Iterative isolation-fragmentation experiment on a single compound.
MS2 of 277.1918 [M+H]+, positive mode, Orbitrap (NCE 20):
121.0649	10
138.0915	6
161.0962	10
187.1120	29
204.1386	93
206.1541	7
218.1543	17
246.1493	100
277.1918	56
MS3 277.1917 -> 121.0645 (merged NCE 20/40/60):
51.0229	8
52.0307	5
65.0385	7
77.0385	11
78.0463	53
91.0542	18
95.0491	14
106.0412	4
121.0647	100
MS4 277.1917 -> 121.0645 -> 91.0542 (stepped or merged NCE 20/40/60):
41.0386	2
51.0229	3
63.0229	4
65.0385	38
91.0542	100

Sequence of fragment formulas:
C16H25N2O2+ -(C8H16N2O)-> C8H9O+ -(CH2O)-> C7H7+
1. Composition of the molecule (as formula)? C16H24N2O2
2. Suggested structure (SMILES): O=C(C)NCC1CCCN(C)C1c1ccc(OC)cc1
